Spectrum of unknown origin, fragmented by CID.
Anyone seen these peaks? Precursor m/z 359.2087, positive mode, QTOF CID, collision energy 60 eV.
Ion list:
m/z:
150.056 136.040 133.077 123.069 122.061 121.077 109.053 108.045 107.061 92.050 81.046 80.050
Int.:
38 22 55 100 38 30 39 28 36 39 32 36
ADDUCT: [M+H]+
PRECURSOR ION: C19H27N4O3+
FRAGMENTS: 150.056 C8H8NO2+; 133.077 C8H9N2+; 122.061 C7H8NO+; 121.077 C7H9N2+; 107.061 C6H7N2+; 92.050 C6H6N+; 81.046 C4H5N2+; 80.050 C5H6N+
FORMULA: C19H26N4O3
SMILES: O(C)c1cc(C(=O)N2CC(CO)C(c3cnn(C(C)C)c3)C2)cc(C)n1
